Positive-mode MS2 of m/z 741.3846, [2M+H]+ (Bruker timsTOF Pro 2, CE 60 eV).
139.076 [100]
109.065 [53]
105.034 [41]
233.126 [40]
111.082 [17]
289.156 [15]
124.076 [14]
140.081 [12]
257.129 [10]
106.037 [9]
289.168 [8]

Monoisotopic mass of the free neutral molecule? 370.1893. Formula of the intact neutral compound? C21H26N2O4. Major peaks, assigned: 139.076 C8H11O2+; 109.065 C7H9O+; 105.034 C7H5O+. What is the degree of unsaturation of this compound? 10. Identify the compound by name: 1-benzoyl-N-[2-methoxy-1-(5-methylfuran-2-yl)ethyl]piperidine-4-carboxamide. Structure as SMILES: COCC(NC(=O)C1CCN(C(=O)c2ccccc2)CC1)c1ccc(C)o1.
